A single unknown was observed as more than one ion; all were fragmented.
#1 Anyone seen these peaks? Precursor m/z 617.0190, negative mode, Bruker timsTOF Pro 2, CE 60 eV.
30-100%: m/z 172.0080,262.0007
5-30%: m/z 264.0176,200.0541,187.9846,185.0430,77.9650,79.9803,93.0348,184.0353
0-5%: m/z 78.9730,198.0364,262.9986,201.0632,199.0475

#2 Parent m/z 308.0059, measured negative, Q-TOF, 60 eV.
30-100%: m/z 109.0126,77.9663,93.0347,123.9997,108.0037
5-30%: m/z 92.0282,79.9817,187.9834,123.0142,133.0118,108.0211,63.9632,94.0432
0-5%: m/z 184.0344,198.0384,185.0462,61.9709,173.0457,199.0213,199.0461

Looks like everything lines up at 309.0131 from 617.0190 as [2M-H]-, 309.0132 from 308.0059 as [M-H]- neutral.
{"formula": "C13H11NO4S2", "fragments": "from the [2M-H]- precursor, 262.0007 C12H8NO2S2-; 187.9846 C6H6NO2S2-; 185.0430 C12H9S-; 79.9803 H2NO2S-; 77.9650 NO2S-", "smiles": "NS(=O)(=O)c1ccc(Sc2ccccc2C(=O)O)cc1"}
